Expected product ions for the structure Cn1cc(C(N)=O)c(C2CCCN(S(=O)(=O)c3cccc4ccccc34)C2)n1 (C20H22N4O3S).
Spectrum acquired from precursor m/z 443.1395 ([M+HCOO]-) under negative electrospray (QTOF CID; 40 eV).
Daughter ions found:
Large [above 30% of base peak] | 142.068 / 178.100 / 206.029 / 397.134
Medium [5-30%] | 178.095 / 206.021
Small [below 5%] | 191.011 / 191.015 / 286.035
